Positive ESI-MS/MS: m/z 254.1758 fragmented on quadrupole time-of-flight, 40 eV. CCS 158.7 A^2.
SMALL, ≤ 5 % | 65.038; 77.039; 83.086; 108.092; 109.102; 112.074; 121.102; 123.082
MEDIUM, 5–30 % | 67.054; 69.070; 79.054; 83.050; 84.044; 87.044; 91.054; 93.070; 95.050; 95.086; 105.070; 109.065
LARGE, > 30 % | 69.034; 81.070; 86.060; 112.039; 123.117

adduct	[M+H-H2O]+
formula	C14H25NO4
precursor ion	C14H24NO3+
fragments	112.039 C5H6NO2+; 86.060 C4H8NO+; 84.044 C4H6NO+; 81.070 C6H9+; 69.034 C4H5O+
smiles	CCC(C)C(NC(=O)COC1CCCCC1)C(=O)O
